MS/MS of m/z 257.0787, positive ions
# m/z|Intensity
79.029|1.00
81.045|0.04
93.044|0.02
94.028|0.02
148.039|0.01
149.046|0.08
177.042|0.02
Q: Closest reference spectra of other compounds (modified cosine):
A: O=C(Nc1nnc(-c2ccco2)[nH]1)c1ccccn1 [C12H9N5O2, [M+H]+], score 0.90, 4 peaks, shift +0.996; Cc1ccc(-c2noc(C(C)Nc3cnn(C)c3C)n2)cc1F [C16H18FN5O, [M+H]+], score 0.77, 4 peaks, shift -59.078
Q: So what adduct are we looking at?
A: [M+H]+
Q: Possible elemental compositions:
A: C8H17O7P (+0.9 ppm), C11H8N6O2 (+2.1 ppm), C8H12ClF3N4 (+4.5 ppm); 29 CHNOPSFCl formulas within 10 ppm
Q: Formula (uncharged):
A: C11H8N6O2
Q: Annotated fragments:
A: 149.046 C6H5N4O+; 81.045 C4H5N2+; 79.029 C4H3N2+
Q: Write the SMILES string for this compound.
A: O=C(Nc1nnc(-c2ccco2)[nH]1)c1cnccn1
Q: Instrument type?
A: Bruker timsTOF Pro 2
Q: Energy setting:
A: 60 eV
Q: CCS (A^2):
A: 154.0
